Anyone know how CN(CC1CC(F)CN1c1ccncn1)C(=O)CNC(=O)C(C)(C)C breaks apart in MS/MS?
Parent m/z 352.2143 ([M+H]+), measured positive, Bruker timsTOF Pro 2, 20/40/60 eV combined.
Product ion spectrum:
96.082 4 / 114.092 4 / 142.087 4 / 160.088 19 / 180.094 62 / 191.130 6 / 211.136 63 / 352.215 100
